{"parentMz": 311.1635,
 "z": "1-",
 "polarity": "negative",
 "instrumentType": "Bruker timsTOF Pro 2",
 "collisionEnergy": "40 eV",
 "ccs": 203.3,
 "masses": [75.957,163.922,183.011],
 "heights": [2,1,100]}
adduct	[M-H]-
formula	C16H20N6O
